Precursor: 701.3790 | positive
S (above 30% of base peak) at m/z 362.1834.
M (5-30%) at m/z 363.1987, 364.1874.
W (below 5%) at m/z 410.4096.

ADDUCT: [2M+Na]+
NEUTRAL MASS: 339.1947
FORMULA: C20H25N3O2
RDBE: 10
INSTRUMENT: Bruker timsTOF Pro 2
COLLISION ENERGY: 60 eV
CCS: 264.8
